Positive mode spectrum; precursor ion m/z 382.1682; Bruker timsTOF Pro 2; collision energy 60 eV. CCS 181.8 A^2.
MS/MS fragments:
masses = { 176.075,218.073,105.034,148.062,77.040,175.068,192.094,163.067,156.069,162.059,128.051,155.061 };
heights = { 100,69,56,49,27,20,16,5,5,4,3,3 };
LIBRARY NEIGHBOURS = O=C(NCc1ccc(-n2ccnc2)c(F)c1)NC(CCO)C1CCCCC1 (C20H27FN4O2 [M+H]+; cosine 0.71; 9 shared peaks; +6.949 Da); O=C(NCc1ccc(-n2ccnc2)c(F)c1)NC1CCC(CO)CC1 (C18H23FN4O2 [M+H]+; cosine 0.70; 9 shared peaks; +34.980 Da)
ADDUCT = [M+H]+
FORMULA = C20H20FN5O2
PRECURSOR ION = C20H21FN5O2+
FRAGMENTS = 218.073 C11H9FN3O+, 176.075 C10H9FN2+, 175.068 C10H8FN2+
SMILES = O=C(NCCNC(=O)c1ccccc1)NCc1ccc(-n2ccnc2)c(F)c1
